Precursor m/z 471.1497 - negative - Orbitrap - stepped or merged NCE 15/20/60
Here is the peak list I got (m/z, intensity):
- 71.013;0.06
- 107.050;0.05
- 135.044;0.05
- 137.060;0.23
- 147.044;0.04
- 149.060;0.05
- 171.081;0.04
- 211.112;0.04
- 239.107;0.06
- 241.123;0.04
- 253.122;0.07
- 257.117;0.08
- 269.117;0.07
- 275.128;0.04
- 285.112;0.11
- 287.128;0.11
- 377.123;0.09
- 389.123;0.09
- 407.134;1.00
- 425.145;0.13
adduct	[M+HCOO]-
neutral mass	426.1526
formula	C20H26O10
precursor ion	C21H27O12-
fragments	425.145 C20H25O10-, 407.134 C20H23O9-, 137.060 C8H9O2-
neutral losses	CH2O2 (formic acid from the adduct) to 425.145
class	Lipids and lipid-like molecules > Prenol lipids
np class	Terpenoids > Triterpenoids
smiles	CC1=CC(=O)C(O)C2(C)C1CC1OC(=O)C(O)C3(O)C4(CO)OCC13C2C(O)C4O
name	yadanziolide A
reported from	Brucea javanica, Brucea mollis
